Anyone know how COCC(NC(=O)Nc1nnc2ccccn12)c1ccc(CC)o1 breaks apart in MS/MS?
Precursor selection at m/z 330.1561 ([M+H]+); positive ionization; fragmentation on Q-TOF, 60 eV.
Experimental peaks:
66.034:81 67.042:62 77.039:38 80.050:23 85.029:39 91.054:29 93.045:999 94.052:355 105.045:32 108.056:38 118.040:28 123.080:26 135.067:421 161.046:498
Collision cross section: 182.8
